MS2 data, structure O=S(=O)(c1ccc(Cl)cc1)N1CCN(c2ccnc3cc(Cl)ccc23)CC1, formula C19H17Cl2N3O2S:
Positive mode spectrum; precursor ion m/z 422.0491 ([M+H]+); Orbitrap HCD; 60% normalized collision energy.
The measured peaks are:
# 30-100%
246.0796 [C13H13ClN3+] / 205.0530 [C11H10ClN2+] / 191.0372 [C10H8ClN2+]
# 5-30%
218.0608 / 217.0531 [C12H10ClN2+] / 203.0373 [C11H8ClN2+] / 192.0450 / 190.0293 / 177.0342
# 0-5%
219.0687 [C12H12ClN2+] / 164.0262 [C9H7ClN+] / 163.0185
